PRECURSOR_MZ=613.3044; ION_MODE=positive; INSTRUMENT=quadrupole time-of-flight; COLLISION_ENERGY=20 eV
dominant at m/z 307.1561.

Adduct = [2M+H]+
Formula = C18H18N4O
Precursor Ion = C36H37N8O2+
Fragments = 307.1561 C18H19N4O+
